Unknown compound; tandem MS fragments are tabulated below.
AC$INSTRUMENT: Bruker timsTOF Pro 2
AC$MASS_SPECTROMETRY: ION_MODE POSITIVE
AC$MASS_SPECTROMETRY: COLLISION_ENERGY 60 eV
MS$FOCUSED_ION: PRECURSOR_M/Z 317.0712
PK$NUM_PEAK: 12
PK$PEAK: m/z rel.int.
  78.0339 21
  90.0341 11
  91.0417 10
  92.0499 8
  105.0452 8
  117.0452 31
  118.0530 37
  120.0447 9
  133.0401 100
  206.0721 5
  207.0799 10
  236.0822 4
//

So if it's [M+H]+, the molecule itself is 317.0712 - 1.0073 = 316.0639 Da.
Formula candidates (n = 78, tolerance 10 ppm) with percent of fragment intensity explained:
C14H10ClFN6 -0.1 ppm, 100%
C14H12N4O3S +2.9 ppm, 100%
C12H9FN8S -5.0 ppm, 100%
Fragment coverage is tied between C14H12N4O3S and C14H10ClFN6; the assignment is C14H12N4O3S (+2.9 ppm, RDBE 11).
Assigned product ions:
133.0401 C7H5N2O+, loss of C7H8N2O2S
118.0530 C7H6N2+, loss of C7H7N2O3S
117.0452 C7H5N2+, loss of C7H8N2O3S
91.0417 C6H5N+, loss of C8H8N3O3S
90.0341 C6H4N+, loss of C8H9N3O3S
Interpreted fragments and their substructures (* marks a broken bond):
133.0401 *Nc1ccccc1C(N)=O
118.0530 *c1c[nH]c2ncccc12
117.0452 *c1c[nH]c2ncccc12
91.0417 *Nc1ccccc1*
All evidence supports C14H12N4O3S with the connectivity NC(=O)c1ccccc1NS(=O)(=O)c1c[nH]c2ncccc12.
